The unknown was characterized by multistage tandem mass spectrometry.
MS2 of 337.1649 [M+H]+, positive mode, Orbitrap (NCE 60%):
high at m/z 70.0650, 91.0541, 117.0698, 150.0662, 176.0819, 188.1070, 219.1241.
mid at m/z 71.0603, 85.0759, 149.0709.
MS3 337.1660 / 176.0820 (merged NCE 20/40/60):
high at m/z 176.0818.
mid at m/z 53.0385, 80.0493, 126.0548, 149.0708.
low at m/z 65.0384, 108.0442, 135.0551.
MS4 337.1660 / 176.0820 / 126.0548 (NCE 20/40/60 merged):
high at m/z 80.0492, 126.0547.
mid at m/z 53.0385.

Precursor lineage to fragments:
C19H21N4O2+, minus C10H11NO gives C9H10N3O+
- Formula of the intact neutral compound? C19H20N4O2
- Molecular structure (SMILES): Cc1ccc2oc(N3CCN(C(=O)Cc4ccccc4)CC3)nc2n1
